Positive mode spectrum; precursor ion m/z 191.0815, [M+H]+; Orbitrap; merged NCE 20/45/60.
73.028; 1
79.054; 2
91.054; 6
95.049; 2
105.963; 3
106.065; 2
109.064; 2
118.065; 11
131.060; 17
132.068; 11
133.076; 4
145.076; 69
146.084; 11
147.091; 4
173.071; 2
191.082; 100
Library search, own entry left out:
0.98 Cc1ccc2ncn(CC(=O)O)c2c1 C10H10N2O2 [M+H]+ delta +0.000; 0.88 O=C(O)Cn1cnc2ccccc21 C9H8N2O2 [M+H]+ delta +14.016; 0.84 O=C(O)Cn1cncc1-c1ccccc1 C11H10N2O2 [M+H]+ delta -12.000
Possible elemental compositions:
C10H10N2O2 (0.0 ppm), C5H11ClN6 (+4.5 ppm)
Identify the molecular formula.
C10H10N2O2
Which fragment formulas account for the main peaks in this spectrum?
146.084 C9H10N2+, 145.076 C9H9N2+, 131.060 C8H7N2+
How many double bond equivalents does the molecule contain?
7
Present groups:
carboxylic acid; benzene ring; imidazole
Proposed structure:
Cc1ccc2c(c1)ncn2CC(=O)O
